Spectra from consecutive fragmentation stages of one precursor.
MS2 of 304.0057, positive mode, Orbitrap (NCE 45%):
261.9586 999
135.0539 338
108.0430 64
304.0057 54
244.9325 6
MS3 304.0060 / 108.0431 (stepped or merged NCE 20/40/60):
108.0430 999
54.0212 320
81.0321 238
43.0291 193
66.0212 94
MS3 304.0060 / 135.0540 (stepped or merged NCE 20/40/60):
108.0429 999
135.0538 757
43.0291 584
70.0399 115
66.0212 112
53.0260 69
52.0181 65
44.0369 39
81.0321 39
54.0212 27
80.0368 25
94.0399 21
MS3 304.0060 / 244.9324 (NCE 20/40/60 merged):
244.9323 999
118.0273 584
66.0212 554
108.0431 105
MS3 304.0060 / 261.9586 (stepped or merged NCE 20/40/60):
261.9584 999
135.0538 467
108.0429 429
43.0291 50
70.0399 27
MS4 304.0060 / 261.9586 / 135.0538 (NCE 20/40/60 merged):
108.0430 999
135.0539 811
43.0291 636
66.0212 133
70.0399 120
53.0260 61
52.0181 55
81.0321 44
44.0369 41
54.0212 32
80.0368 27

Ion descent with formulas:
C8H11IN5+, minus C3H6I gives C5H5N5+
C8H11IN5+, minus C3H9N gives C5H2IN4+
C8H11IN5+, minus C3H6 gives C5H5IN5+, minus I gives C5H5N5+
Ion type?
[M+H]+
Neutral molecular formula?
C8H10IN5
Annotation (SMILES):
CC(C)n1nc(I)c2c(N)ncnc21
